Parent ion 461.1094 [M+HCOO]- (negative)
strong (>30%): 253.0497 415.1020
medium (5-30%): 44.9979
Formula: C21H20O9
Precursor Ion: C22H21O11-
Np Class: Shikimates and Phenylpropanoids / Isoflavonoids
Groups: phenol; alcohol; glycoside; benzene ring
Smiles: O=c1c(-c2ccc(O)cc2)coc2cc(OC3OC(CO)C(O)C(O)C3O)ccc12
Name: Daidzin
Reported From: Glycine max, Pueraria montana, among others
Instrument: Orbitrap ID-X
Collision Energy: 20% (normalized)
